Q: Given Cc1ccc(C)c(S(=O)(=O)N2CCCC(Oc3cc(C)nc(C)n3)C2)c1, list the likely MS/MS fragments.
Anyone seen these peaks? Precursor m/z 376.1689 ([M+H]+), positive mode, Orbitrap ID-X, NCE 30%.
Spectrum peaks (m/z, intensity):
masses = np.array([105.0699, 123.0803, 133.0760, 169.0318, 188.0817, 198.0582, 252.1051])
heights = np.array([10, 13, 5, 26, 11, 56, 100])
ion = ["C8H9+", "", "C8H9N2+", "C8H9O2S+", "C10H10N3O+", "C9H12NO2S+", "C13H18NO2S+"]
